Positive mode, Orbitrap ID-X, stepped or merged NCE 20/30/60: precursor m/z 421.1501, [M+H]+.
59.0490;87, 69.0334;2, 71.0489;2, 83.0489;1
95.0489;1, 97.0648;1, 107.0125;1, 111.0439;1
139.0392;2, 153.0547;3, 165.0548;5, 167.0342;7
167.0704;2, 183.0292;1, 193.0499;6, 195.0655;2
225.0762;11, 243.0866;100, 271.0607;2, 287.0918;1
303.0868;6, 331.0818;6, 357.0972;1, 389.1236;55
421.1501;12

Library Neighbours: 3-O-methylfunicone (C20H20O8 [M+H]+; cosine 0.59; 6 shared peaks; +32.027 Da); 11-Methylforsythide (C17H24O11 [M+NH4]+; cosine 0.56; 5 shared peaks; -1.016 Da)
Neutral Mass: 420.1420
Formula: C21H24O9
Class: Organooxygen compounds / Carbonyl compounds
Smiles: O(C)C(C)Cc1occ(C(=O)c2c(OC)cc(OC)cc2C(=O)OC)c(=O)c1OC
Name: methyl 3,5-dimethoxy-2-[5-methoxy-6-(2-methoxypropyl)-4-oxopyran-3-carbonyl]benzoate
